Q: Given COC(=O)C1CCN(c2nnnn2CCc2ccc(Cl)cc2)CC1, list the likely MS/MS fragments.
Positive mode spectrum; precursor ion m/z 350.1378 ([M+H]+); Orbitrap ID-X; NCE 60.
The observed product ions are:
55.054;4 C4H7+
67.054;6 C5H7+
77.038;2 C6H5+
82.065;6 C5H8N+
84.080;3 C5H10N+
95.049;8 C6H7O+
103.054;100 C8H7+
104.062;3 C8H8+
109.076;29
110.060;3 C6H8NO+
125.015;4 C7H6Cl+
139.031;69 C8H8Cl+
